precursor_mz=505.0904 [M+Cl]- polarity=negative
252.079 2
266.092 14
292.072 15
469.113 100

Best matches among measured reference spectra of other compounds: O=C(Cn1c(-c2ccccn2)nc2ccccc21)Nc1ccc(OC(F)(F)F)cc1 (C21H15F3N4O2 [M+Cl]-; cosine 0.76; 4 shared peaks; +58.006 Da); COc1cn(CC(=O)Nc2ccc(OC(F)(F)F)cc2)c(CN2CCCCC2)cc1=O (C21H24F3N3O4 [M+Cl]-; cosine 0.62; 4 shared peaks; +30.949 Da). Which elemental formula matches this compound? C23H17F3N4O4. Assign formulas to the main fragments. 469.113 C23H16F3N4O4-. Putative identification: 2-{3-benzyl-2,4-dioxo-1H,2H,3H,4H-pyrido[3,2-d]pyrimidin-1-yl}-N-[4-(trifluoromethoxy)phenyl]acetamide. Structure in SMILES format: O=c1n(Cc2ccccc2)c(=O)c2ncccc2n1CC(=O)Nc1ccc(OC(F)(F)F)cc1. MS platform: Orbitrap ID-X. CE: NCE 20%.
